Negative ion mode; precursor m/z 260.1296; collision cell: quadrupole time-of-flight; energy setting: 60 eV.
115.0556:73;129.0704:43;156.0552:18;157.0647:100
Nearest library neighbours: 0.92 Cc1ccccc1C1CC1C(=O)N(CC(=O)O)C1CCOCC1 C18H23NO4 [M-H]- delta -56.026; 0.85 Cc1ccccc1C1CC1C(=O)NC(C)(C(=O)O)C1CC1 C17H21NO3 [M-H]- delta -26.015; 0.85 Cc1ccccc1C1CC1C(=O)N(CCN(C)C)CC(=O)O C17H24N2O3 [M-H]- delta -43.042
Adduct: [M-H]-
Mass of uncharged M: 261.1365
Possible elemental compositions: C8H19N7OS (-1.2 ppm), C15H19NO3 (+1.5 ppm), C12H20FNO4 (-2.9 ppm), C10H20ClN5O (+4.7 ppm), C13H16FN5 (-8.0 ppm); 9 CHNOPSFCl formulas within 10 ppm
Based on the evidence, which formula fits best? C15H19NO3
Can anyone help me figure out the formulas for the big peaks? 157.0647 C11H9O-; 129.0704 C10H9-; 115.0556 C9H7-
What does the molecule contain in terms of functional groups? carboxylic acid, amide, benzene ring
What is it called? 2-{N-ethyl-1-[2-(2-methylphenyl)cyclopropyl]formamido}acetic acid
What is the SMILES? CCN(CC(=O)O)C(=O)C1CC1c1ccccc1C
